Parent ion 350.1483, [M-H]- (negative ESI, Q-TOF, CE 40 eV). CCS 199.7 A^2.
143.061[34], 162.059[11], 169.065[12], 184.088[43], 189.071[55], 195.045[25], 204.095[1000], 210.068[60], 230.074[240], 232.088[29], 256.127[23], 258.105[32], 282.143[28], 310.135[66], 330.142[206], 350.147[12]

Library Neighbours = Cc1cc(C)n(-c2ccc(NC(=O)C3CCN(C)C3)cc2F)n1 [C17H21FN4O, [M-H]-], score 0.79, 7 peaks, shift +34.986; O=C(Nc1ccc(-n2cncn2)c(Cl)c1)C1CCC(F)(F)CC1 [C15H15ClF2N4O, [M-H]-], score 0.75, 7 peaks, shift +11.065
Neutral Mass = 351.1558
Formula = C18H20F3N3O
Precursor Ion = C18H19F3N3O-
Fragments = 330.142 C18H18F2N3O-; 230.074 C12H9FN3O-; 204.095 C11H11FN3-
Smiles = Cc1cc(C)n(-c2ccc(NC(=O)C3CCC(F)(F)CC3)cc2F)n1
Name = N-[4-(3,5-dimethyl-1H-pyrazol-1-yl)-3-fluorophenyl]-4,4-difluorocyclohexane-1-carboxamide
